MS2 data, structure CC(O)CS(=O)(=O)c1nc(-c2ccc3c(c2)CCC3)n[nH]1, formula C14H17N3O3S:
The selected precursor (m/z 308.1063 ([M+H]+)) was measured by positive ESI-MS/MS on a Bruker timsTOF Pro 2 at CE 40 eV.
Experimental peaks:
ProductMz,height (%),Annotation
115.055,19,C9H7+
117.071,39,C9H9+
144.082,64,
145.067,100,
184.088,18,C11H10N3+
186.103,18,C11H12N3+
226.135,14,
264.081,10,C12H14N3O2S+
